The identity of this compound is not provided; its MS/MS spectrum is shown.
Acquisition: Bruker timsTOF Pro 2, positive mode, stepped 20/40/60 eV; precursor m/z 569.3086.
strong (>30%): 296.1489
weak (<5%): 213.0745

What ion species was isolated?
[2M+Na]+
MolecularFormula:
C14H19N5O
Detected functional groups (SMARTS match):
amide, primary amine, secondary amine, pyridine, piperidine, imidazole
Inferred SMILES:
NCc1ccc2nc(C(=O)NC3CCCNC3)cn2c1
